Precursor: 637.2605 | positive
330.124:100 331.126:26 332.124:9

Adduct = [2M+Na]+
Neutral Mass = 307.1354
Formula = C15H21N3O2S
Instrument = Bruker timsTOF Pro 2
Collision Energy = 20 eV
Ccs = 266.2
